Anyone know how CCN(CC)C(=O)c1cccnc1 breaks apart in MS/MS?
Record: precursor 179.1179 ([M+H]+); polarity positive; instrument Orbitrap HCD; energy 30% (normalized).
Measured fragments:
72.080(29%)
80.049(3%)
108.044(100%)
179.118(34%)
